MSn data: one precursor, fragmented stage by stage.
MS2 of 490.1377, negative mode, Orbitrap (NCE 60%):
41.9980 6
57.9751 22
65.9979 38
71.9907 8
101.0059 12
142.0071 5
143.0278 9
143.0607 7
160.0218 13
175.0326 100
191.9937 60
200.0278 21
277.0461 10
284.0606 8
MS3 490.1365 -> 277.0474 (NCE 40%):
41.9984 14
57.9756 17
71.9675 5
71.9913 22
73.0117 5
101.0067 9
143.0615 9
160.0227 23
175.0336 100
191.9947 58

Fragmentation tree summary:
C25H24N5O2S2- -(C12H11N3O)-> C13H13N2OS2-
- What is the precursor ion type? [M-H]-
- Deduce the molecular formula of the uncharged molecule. C25H25N5O2S2
- 2D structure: CCC(Sc1nc(=O)cc(N)n1CCc1ccccc1)C(=O)Nc1nc(-c2ccccc2)cs1
